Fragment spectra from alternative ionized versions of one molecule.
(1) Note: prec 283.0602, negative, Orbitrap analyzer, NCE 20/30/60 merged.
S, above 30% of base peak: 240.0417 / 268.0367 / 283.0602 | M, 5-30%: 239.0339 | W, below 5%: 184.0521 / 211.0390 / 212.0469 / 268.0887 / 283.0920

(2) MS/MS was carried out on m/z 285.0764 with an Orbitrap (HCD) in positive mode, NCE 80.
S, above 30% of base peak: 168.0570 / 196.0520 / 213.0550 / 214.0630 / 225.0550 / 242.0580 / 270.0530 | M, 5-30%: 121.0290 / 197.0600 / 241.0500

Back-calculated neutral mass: 284.0675 from 283.0602 as [M-H]-; 284.0691 from 285.0764 as [M+H]+.
MolecularFormula: C16H12O5. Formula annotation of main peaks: from the [M+H]+ precursor, 270.0530 C15H10O5+, 242.0580 C14H10O4+, 214.0630 C13H10O3+, 213.0550 C13H9O3+, 196.0520 C13H8O2+. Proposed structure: COc1c(O)c(C)cc2c1C(=O)c1c(O)cccc1C2=O. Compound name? Obtusifolin.
